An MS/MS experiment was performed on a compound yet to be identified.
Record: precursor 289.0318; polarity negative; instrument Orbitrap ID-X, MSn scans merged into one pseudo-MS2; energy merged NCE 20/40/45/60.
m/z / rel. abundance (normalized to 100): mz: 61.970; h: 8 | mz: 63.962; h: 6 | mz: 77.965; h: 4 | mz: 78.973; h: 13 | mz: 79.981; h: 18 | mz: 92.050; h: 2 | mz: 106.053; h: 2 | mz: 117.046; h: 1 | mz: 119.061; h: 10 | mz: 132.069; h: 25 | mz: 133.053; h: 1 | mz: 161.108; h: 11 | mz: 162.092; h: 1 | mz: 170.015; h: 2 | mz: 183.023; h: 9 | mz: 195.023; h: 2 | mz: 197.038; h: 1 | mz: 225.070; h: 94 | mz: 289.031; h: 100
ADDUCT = [M-H]-
NEUTRAL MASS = 290.0395
FORMULA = C10H14N2O4S2
SMILES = NS(=O)(=O)c1ccc(N2CCCCS2(=O)=O)cc1
NAME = sultiame
